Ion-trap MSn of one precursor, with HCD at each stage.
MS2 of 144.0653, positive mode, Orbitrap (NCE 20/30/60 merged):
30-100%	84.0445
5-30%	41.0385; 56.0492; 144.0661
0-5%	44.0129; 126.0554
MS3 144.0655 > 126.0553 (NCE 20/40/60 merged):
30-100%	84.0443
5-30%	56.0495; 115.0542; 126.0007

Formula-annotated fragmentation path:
C6H10NO3+ -(H2O)-> C6H8NO2+
{"adduct": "[M+H]+", "formula": "C6H9NO3", "smiles": "O=C(O)CC1CCC(=O)N1", "name": "2-(5-oxopyrrolidin-2-yl)acetic acid"}
